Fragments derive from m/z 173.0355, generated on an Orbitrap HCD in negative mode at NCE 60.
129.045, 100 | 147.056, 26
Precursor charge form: [M-H]-
Possible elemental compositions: C9H6N2O2 (-0.9 ppm), C6H10ClF3 (+2.7 ppm), C4H7ClN6 (+4.0 ppm)
From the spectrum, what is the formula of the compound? C9H6N2O2
What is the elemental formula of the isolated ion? C9H5N2O2-
Name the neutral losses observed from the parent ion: CO2 (carbon dioxide) to 129.045
Equivalents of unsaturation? 8
Top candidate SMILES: O=C(O)c1cnc2cccnc2c1
So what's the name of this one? 1,5-Naphthyridine-3-carboxylic acid
